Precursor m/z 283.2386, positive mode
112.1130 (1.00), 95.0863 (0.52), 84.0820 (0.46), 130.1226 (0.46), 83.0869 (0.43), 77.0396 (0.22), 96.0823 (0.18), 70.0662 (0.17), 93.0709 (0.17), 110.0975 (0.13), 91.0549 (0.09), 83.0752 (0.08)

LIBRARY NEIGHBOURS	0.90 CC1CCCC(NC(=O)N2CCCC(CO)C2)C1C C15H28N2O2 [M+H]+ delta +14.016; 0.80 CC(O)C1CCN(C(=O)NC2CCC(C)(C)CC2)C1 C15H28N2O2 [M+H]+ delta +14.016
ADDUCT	[M+H]+
NEUTRAL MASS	282.2307
FORMULA	C16H30N2O2
PRECURSOR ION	C16H31N2O2+
FRAGMENTS	112.1130 C7H14N+; 95.0863 C7H11+; 84.0820 C5H10N+
GROUPS	alcohol, urea
SMILES	O=C(NCC1CCCCCC1)N1CCCC(CO)CC1
INSTRUMENT	Bruker timsTOF Pro 2
COLLISION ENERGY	60 eV
CCS	173.9
